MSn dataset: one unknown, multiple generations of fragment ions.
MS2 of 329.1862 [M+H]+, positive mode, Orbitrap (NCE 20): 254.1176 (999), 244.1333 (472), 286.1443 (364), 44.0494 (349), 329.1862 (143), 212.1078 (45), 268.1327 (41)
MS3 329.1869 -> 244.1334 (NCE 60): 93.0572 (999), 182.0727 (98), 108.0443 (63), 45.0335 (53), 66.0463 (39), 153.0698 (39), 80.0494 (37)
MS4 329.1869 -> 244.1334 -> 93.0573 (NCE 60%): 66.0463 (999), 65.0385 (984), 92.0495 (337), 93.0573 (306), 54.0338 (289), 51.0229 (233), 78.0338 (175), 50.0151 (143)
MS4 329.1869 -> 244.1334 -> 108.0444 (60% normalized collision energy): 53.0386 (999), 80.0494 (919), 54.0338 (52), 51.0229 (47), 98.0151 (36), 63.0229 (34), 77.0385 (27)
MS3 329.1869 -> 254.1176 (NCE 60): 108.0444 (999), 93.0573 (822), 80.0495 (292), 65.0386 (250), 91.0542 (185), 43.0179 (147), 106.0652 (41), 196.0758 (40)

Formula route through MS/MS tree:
C19H25N2O3+ -(C4H7NO)-> C15H18NO2+ -(C9H11O2)-> C6H7N+
C19H25N2O3+ -(C4H7NO)-> C15H18NO2+ -(C9H12O)-> C6H6NO+
C19H25N2O3+ -(C3H9NO)-> C16H16NO2+
Formula: C19H24N2O3
Smiles: COCCc1ccc(Oc2ccc(NC(=O)CC(C)N)cc2)cc1
